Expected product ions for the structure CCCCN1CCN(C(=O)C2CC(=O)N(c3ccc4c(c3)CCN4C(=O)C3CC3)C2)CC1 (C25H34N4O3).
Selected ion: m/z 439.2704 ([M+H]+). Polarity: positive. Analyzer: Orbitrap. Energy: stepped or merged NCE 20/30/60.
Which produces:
large (over 30%): 147.0916 [C9H11N2+]; 215.1178 [C13H15N2O+]; 225.1595 [C12H21N2O2+]
medium (5 to 30%): 154.1225 [C9H16NO+]; 197.1649 [C11H21N2O+]; 439.2702 [C25H35N4O3+]
small (up to 5%): 69.0333 [C4H5O+]; 120.0806 [C8H10N+]; 141.1386 [C8H17N2+]; 143.1542 [C8H19N2+]
